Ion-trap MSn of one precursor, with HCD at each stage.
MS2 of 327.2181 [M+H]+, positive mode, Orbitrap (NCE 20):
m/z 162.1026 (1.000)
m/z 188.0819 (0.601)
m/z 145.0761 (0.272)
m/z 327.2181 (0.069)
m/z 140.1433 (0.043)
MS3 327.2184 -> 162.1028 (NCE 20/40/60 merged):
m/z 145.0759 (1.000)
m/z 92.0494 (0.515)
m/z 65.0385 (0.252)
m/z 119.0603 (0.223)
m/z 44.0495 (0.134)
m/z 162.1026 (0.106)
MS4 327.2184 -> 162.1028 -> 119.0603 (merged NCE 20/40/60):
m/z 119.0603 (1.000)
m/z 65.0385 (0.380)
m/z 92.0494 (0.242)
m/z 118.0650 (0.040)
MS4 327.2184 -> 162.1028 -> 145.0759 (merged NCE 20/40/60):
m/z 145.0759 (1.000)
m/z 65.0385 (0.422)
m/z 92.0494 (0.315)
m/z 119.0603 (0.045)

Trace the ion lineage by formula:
C19H27N4O+ -(C10H15NO)-> C9H12N3+ -(C2H5N)-> C7H7N2+
C19H27N4O+ -(C10H15NO)-> C9H12N3+ -(H3N)-> C9H9N2+
FORMULA: C19H26N4O
SMILES: CC(NC(=O)NC1CCC2CCCC2C1)c1nc2ccccc2[nH]1
